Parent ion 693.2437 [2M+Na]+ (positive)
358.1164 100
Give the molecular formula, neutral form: C19H17N3O3
Formula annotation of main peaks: 358.1164 C19H17N3NaO3+
MS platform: Bruker timsTOF Pro 2
Energy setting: 60 eV
CCS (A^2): 260.2
